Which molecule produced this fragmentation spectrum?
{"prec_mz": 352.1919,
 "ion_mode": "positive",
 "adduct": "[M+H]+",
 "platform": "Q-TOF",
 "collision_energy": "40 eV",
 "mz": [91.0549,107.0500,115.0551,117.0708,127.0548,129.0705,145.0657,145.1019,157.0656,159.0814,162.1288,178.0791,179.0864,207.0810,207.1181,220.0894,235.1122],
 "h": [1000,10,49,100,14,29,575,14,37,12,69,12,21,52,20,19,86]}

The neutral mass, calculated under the [M+H]+ assumption, is 352.1919 - 1.0073 = 351.1846 Da.
Entry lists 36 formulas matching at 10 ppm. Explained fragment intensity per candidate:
C22H25NO3 +3.4 ppm, 100%
C16H26N5O2P +6.3 ppm, 98%
C17H23F2N5O -7.0 ppm, 92%
C15H22FN7O2 +7.8 ppm, 97%
Record: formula C22H25NO3; mass accuracy +3.4 ppm; RDBE 11; chosen by fragment support.
So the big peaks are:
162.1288 C11H16N+, loss of C11H10O3
145.0657 C10H9O+, loss of C12H17NO2
117.0708 C9H9+, loss of C13H17NO3
115.0551 C9H7+, loss of C13H19NO3
91.0549 C7H7+, loss of C15H19NO3; benzyl/tropylium
Compound: CC(C(=O)N(Cc1ccccc1)CC(C)(C)O)c1cc2ccccc2o1; Formula: C22H25NO3
